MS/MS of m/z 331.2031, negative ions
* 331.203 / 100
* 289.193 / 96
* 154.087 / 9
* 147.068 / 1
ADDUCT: [M-H]-
FORMULA: C19H28N2O3
PRECURSOR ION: C19H27N2O3-
FRAGMENTS: 289.193 C17H25N2O2-, 154.087 C8H12NO2-
GROUPS: amide; benzene ring
SMILES: CCOc1ccc(C2CC2NC(=O)C(NC(C)=O)C(C)(C)C)cc1
INSTRUMENT: Bruker timsTOF Pro 2
COLLISION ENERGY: 20 eV
CCS: 194.8
